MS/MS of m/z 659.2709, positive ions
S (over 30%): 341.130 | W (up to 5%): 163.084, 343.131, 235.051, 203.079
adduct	[2M+Na]+
formula	C17H22N2O2S
groups	amide; lactam; thioether; benzene ring
smiles	c1cc(C)ccc1CSCC(=O)NC1CCN(C2CC2)C1=O
instrument	Bruker timsTOF Pro 2
collision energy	60 eV
ccs	248.4
